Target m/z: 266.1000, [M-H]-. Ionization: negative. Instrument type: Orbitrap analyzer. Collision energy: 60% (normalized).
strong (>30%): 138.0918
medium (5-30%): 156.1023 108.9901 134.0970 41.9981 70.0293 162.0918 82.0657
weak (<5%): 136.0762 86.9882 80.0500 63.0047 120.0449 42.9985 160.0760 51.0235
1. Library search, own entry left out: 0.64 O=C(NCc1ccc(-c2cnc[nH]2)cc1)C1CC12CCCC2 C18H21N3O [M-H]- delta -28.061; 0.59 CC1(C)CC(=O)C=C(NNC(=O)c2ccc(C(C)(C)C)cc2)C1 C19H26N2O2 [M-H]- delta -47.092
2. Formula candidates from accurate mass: C14H15F2NO2 (+0.7 ppm), C7H15F2N7S (-1.9 ppm), C9H13N7O3 (-2.7 ppm), C11H16F3NO3 (-3.6 ppm); 10 CHNOPSFCl formulas within 5 ppm
3. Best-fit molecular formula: C11H16F3NO3
4. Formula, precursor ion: C11H15F3NO3-
5. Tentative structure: O=C(O)CCC1CCCN(C(=O)CC(F)(F)F)C1
